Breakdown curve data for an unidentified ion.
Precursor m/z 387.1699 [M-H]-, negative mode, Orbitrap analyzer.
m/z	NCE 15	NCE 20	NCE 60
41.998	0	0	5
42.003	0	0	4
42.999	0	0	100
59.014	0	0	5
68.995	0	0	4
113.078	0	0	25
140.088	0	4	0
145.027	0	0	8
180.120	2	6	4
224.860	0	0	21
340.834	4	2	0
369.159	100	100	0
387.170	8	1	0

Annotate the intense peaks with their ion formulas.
369.159 C17H21BF3N2O3-, 113.078 C5H10BO2-
Which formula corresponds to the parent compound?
C17H24BF3N2O4
Proposed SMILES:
CC(C)CC(NC(=O)C(C)(C)NC(=O)c1ccccc1C(F)(F)F)B(O)O
